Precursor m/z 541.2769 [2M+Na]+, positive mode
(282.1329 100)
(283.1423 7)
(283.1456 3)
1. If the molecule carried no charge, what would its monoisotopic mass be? 259.1433
2. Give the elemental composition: C13H17N5O
3. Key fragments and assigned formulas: 282.1329 C13H17N5NaO+
4. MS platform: Bruker timsTOF Pro 2
5. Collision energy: 20 eV
6. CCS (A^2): 220.6
